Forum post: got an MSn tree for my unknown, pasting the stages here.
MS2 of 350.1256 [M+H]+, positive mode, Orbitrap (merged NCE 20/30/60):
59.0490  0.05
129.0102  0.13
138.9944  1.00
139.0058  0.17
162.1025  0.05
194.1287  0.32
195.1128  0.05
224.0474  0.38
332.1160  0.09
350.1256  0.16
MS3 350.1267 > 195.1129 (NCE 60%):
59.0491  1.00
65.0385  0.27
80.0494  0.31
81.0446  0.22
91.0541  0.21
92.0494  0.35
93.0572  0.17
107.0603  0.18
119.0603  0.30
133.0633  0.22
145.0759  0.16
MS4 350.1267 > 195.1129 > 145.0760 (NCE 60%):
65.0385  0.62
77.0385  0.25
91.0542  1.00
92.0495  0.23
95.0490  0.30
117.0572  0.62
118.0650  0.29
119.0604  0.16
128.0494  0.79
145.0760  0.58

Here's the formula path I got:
C17H21ClN3O3+ -(C7H6ClNO)-> C10H15N2O2+ -(CH6O2)-> C9H9N2+
{"formula": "C17H20ClN3O3", "smiles": "COCCn1cc(C2OCCC2NC(=O)c2ccc(Cl)cc2)cn1"}
